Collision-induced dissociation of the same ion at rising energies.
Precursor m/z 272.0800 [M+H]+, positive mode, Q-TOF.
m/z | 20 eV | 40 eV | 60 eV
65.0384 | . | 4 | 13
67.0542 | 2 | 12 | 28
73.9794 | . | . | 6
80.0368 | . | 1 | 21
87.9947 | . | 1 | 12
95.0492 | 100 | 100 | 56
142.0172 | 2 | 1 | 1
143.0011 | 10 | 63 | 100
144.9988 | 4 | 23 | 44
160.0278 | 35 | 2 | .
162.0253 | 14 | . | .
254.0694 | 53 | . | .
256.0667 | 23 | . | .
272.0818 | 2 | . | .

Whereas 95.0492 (C6H7O+) is the most intense fragment under gentle conditions, 143.0011 (C5H4ClN2O+) prevails under harsh ones.
fragments	254.0694 C11H13ClN3O2+, 160.0278 C5H7ClN3O+, 143.0011 C5H4ClN2O+, 95.0492 C6H7O+, 80.0368 C4H4N2+, 67.0542 C5H7+, 65.0384 C5H5+
formula	C11H14ClN3O3
smiles	Cn1cc(Cl)c(C(=O)NC2CCCC2C(=O)O)n1
